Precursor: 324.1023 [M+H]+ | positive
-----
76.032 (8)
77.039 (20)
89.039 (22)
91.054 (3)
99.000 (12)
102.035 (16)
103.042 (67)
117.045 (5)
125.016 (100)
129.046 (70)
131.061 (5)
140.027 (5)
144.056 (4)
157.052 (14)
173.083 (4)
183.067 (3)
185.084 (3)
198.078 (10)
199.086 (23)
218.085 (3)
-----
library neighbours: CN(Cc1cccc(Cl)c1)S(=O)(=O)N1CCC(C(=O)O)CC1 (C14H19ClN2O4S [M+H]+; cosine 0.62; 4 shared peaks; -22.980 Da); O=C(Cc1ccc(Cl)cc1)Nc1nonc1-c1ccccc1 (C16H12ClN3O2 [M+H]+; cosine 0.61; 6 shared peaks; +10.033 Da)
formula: C17H14ClN5
smiles: c1(C)nnc2c3ccccc3c(NCc3ccccc3Cl)nn12
instrument: Bruker timsTOF Pro 2
collision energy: 60 eV
ccs: 174.9
